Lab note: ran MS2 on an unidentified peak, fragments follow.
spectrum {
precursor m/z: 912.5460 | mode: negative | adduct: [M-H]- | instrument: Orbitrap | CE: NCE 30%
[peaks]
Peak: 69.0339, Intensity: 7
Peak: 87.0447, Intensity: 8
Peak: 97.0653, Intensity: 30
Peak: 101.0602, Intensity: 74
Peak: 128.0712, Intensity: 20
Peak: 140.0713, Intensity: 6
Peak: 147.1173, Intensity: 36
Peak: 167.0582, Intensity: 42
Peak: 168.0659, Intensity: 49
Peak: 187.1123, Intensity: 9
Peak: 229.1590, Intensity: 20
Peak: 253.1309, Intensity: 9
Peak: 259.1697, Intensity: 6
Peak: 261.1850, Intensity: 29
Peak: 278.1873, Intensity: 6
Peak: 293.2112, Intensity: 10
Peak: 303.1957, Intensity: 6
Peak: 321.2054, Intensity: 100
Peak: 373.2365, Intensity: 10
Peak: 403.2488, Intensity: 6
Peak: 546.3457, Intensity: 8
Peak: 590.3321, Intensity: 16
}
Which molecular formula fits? C51H79NO13
Annotated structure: C(=O)(C(=O)N1CCCCC1C(=O)O)C1(O)OC(CC(OC)C(C)=CC=CC=CC(C)CC(C)C(=O)C(OC)C(O)C(C)=CC(C)C(=O)C=CC(C)CC2CCC(O)C(OC)C2)CCC1C
Exam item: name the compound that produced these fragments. Seco Rapamycin
